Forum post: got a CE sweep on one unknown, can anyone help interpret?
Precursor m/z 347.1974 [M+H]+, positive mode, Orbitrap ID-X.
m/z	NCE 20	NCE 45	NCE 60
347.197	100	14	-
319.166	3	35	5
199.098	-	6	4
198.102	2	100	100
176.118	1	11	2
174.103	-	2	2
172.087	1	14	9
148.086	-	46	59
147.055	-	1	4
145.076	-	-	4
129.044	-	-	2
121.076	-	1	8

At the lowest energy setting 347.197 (C20H23N6+) is the base peak; at the highest, 198.102 (C12H12N3+) is.
What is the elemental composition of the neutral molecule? C20H22N6
Compound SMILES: c1ccc2nc(N3CCN(c4cc(C5CCC5)ncn4)CC3)cnc2c1
